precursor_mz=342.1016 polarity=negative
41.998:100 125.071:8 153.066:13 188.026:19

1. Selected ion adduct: [M-H]-
2. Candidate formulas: C18H18ClN3O2 (+0.4 ppm), C13H23F2NO3S2 (+0.4 ppm), C15H19ClFN3O3 (-3.0 ppm), C11H15ClFN9O (+4.9 ppm), C17H23Cl2NO2 (-5.0 ppm); 34 CHNOPSFCl formulas within 5 ppm
3. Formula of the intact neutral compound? C18H18ClN3O2
4. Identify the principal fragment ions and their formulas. 188.026 C11H7ClN-, 153.066 C7H9N2O2-, 41.998 CNO-
5. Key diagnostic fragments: 41.998 = cyanate
6. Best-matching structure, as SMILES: O=C(CNC(=O)c1cncc(-c2ccc(Cl)cc2)c1)NCC1CC1
7. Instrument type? Orbitrap ID-X
8. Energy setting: 60% (normalized)
